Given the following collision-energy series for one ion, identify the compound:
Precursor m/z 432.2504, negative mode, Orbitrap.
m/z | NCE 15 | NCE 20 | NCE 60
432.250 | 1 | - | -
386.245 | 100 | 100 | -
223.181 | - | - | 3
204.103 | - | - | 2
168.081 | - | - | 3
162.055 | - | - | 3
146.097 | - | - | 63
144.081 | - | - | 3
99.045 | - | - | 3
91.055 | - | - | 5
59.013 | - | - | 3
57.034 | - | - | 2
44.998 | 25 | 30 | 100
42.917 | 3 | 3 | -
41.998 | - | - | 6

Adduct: [M+HCOO]-
Fragments: 386.245 C22H32N3O3-, 146.097 C10H12N-
Formula: C22H33N3O3
Smiles: CC1OCC(=O)N(Cc2ccccc2)C1C(=O)NC1CC(C)(C)NC(C)(C)C1
